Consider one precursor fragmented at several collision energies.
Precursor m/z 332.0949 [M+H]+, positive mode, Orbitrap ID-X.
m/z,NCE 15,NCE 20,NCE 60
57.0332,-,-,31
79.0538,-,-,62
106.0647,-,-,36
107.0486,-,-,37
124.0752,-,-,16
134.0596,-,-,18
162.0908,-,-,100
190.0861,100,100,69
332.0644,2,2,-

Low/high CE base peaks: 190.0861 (C11H12NO2+) / 162.0908 (C10H12NO+).
{"fragments": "190.0861 C11H12NO2+; 162.0908 C10H12NO+; 134.0596 C8H8NO+; 124.0752 C7H10NO+; 107.0486 C7H7O+; 106.0647 C7H8N+; 57.0332 C3H5O+", "formula": "C17H17NO4S", "smiles": "CCC(=O)Nc1cc(C(=O)OCC(=O)c2cccs2)ccc1C"}
